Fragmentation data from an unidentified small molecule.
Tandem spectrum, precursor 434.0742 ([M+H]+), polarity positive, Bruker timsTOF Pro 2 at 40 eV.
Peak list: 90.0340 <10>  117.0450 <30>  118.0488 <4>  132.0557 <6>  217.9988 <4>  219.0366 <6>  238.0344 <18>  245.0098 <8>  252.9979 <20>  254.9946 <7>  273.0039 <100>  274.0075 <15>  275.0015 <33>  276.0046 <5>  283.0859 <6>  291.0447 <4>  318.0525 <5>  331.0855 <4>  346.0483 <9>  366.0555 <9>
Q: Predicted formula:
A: C18H11ClF3N7O
Q: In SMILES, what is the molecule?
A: n1(-c2cccc(NC(=O)c3cnn(-c4ccc(Cl)cc4)c3C(F)(F)F)c2)cnnn1
